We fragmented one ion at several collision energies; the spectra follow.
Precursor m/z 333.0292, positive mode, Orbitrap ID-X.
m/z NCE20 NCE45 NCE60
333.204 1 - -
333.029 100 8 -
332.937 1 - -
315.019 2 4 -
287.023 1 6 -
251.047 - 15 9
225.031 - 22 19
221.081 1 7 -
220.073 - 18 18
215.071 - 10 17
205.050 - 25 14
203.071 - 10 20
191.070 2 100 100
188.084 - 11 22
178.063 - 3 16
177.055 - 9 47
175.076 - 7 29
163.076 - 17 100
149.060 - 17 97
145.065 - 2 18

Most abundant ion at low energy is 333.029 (C14H15Cl2O5+); at high energy it is 191.070 (C11H11O3+).
By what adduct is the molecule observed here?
[M+H]+
Product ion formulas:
251.047 C13H12ClO3+, 220.073 C12H12O4+, 215.071 C13H11O3+, 205.050 C11H9O4+, 203.071 C12H11O3+, 191.070 C11H11O3+, 188.084 C12H12O2+, 178.063 C10H10O3+
Composition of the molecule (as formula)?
C14H14Cl2O5
Proposed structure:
COc1cc(OC)c2c(=O)oc(CC(O)C(Cl)Cl)cc2c1
Record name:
3-(3,3-dichloro-2-hydroxypropyl)-6,8-dimethoxyisochromen-1-one
Natural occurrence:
Hamigera fusca
